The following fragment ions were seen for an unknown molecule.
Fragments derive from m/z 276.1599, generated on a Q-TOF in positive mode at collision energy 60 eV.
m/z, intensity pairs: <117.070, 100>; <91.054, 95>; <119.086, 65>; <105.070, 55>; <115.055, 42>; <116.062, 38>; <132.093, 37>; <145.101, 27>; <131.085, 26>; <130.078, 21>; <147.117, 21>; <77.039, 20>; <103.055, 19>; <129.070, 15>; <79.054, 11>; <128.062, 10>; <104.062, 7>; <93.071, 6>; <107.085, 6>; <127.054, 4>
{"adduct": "[M+H]+", "formula": "C16H21NO3", "smiles": "Cc1cc(C)c(CCNC(=O)C2(C(=O)O)CC2)c(C)c1"}
